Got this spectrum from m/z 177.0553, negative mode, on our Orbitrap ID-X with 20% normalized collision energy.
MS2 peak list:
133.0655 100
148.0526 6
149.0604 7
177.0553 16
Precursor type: [M-H]-
What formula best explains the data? C10H10O3
Fragment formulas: 149.0604 C9H9O2-; 148.0526 C9H8O2-; 133.0655 C9H9O-
Detected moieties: carboxylic acid, benzene ring
Predicted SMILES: Cc1cccc2c1OC(C(=O)O)C2
